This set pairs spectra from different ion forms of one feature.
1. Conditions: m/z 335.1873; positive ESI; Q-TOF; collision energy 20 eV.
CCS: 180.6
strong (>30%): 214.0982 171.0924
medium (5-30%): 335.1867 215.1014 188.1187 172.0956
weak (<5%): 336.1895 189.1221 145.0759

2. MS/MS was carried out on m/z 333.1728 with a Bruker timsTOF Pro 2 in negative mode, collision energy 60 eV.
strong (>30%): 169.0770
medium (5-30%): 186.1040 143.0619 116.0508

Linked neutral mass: 334.1800 from 335.1873 as [M+H]+, 334.1801 from 333.1728 as [M-H]-
Formula	C20H22N4O
Fragments	from the [M+H]+ precursor, 214.0982 C12H12N3O+, 188.1187 C11H14N3+, 171.0924 C11H11N2+
Smiles	CC(NC(=O)NCCc1ccccc1)c1nc(-c2ccccc2)c[nH]1
